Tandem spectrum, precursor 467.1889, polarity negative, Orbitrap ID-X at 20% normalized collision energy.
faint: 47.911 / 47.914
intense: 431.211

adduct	[M+Cl]-
formula	C22H32N4O3S
precursor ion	C22H32ClN4O3S-
fragments	431.211 C22H31N4O3S-
smiles	CCN(C1CCCCC1)S(=O)(=O)c1ccc(C(=O)Nc2cc(C)nn2C(C)C)cc1
